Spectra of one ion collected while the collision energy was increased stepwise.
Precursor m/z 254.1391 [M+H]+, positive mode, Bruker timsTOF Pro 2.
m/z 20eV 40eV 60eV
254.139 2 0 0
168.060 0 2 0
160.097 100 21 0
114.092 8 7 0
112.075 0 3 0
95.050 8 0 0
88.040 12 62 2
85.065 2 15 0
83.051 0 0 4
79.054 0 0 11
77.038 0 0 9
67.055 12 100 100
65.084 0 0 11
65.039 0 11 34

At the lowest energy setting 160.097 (C7H14NO3+) is the base peak; at the highest, 67.055 (C5H7+) is.
fragments: 160.097 C7H14NO3+; 88.040 C3H6NO2+; 85.065 C5H9O+; 79.054 C6H7+; 67.055 C5H7+; 65.039 C5H5+
formula: C13H19NO4
smiles: O=C(O)CN(C(=O)C1CC=CC1)C1CCOCC1
